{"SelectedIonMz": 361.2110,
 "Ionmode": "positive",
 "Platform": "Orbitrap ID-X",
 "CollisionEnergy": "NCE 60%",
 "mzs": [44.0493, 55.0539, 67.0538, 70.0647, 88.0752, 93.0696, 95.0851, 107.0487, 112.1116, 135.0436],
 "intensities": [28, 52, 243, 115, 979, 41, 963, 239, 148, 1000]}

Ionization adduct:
[M+H]+
Annotate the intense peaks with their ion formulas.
135.0436 C8H7O2+; 112.1116 C7H14N+; 107.0487 C7H7O+; 95.0851 C7H11+; 88.0752 C4H10NO+; 70.0647 C4H8N+; 67.0538 C5H7+; 55.0539 C4H7+
To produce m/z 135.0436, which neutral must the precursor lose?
C12H22N2O2
Proposed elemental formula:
C20H28N2O4
Rings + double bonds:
8
Groups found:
amide; tertiary amine; benzene ring; morpholine
Best-matching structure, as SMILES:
O=C(NCC1(N2CCOCC2)CCCCC1)C1COc2ccccc2O1
